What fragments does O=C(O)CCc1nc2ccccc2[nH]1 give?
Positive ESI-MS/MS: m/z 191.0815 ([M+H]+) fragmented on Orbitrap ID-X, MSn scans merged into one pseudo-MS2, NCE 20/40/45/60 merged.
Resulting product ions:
51.0229=8,65.0385=13,77.0385=5,92.0493=15
95.0490=18,104.0493=17,105.0446=3,131.0603=100
132.0681=6,145.0760=36,173.0711=75,191.0815=74
